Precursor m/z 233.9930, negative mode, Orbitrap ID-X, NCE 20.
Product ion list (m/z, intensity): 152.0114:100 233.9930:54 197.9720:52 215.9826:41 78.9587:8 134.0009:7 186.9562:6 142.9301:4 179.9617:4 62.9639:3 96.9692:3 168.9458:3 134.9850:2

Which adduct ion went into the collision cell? [M-H]-
What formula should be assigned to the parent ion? C3H10NO7P2-
Main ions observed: 215.9826 C3H8NO6P2-; 197.9720 C3H6NO5P2-; 152.0114 C3H7NO4P-
State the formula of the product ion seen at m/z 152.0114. C3H7NO4P-
Neutral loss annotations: H2O (water) to 215.9826, H4O2 (two waters) to 197.9720
Identify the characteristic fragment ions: 96.9692 = dihydrogen phosphate; 78.9587 = metaphosphate
What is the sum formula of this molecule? C3H11NO7P2
What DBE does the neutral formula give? 0
Into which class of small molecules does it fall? Organic phosphonic acids and derivatives / Bisphosphonates
What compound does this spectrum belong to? Pamidronic acid
Can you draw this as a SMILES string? NCCC(O)(P(=O)(O)O)P(=O)(O)O
